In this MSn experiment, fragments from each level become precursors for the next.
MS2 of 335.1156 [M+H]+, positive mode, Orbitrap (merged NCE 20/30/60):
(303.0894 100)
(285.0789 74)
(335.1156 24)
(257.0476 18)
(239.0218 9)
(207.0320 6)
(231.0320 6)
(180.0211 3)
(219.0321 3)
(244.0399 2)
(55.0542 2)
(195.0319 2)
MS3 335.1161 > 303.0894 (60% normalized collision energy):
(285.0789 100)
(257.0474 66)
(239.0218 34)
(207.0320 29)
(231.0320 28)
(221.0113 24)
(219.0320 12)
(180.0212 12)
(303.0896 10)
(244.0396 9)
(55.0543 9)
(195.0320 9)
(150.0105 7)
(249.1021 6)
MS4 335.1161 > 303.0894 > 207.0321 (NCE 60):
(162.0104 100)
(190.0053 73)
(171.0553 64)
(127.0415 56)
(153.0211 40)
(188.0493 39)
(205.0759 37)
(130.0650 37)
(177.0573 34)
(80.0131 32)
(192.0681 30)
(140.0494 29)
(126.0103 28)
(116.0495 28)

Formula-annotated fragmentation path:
C17H20ClN2O3+ -(CH4O)-> C16H16ClN2O2+ -(C6H8O)-> C10H8ClN2O+
From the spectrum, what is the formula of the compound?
C17H19ClN2O3
Elucidated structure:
C1CCCCC1Nc1c(C(=O)OC)c(=O)[nH]c2c(Cl)cccc12
Name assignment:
METHYL 8-CHLORO-4-(CYCLOHEXYLAMINO)-2-OXO-1,2-DIHYDROQUINOLINE-3-CARBOXYLATE
